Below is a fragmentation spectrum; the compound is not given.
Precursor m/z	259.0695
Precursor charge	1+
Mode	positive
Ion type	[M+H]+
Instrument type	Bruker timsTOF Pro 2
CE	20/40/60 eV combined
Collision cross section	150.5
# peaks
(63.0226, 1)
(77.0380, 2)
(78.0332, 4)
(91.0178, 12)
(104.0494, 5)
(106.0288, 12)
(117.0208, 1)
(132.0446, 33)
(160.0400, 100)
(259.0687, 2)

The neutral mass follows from [M+H]+ as 259.0695 - 1.0073 = 258.0622 Da.
Candidate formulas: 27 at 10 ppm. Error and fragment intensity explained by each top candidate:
C11H9F3N2O2 +2.4 ppm, 100%
C7H11N6O3P -3.1 ppm, 100%
C9H6N8O2 +3.3 ppm, 100%
C8H11ClN6O2 -3.8 ppm, 100%
C13H10N2O4 -7.1 ppm, 100%
Candidates C11H9F3N2O2 and C9H6N8O2 explain the spectrum equally; C11H9F3N2O2 is correct (+2.4 ppm, RDBE 7).
Can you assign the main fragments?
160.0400 C9H6NO2+, loss of C2H4F3N
132.0446 C8H6NO+, loss of C3H4F3NO
104.0494 C7H6N+, loss of C4H4F3NO2
The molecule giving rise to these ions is Cc1nc2c(C(=O)NCC(F)(F)F)cccc2o1 (C11H9F3N2O2).
